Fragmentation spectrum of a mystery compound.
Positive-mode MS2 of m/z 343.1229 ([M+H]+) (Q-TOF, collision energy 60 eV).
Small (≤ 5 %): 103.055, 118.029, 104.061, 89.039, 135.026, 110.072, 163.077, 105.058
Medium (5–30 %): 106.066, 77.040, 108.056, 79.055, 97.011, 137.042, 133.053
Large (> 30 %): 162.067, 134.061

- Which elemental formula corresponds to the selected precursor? C17H19N4O2S+
- Identify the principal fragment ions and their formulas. 162.067 C8H8N3O+; 108.056 C5H6N3+; 97.011 C5H5S+
- State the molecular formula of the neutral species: C17H18N4O2S
- how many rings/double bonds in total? 11
- Tentative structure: c1sccc1C1CCCN1C(=O)Cc1c(C)[nH]c2ccnn2c1=O
